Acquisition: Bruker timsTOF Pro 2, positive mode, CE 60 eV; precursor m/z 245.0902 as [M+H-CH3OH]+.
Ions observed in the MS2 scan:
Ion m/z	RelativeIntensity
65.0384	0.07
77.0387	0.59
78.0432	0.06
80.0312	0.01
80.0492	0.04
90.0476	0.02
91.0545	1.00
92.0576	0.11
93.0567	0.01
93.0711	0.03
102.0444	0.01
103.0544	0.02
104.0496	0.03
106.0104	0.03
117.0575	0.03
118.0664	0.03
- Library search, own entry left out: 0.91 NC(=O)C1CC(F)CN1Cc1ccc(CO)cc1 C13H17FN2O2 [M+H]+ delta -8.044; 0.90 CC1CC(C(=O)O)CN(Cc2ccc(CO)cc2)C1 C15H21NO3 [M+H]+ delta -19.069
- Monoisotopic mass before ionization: 276.1086
- Based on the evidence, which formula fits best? C12H15F3N2O2
- Any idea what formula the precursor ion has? C11H12F3N2O+
- What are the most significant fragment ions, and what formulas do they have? 91.0545 C7H7+, 77.0387 C6H5+
- What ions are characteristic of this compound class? 91.0545 = benzyl/tropylium, 77.0387 = phenyl
- Please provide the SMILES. COCc1ccc(CNC(=O)NCC(F)(F)F)cc1
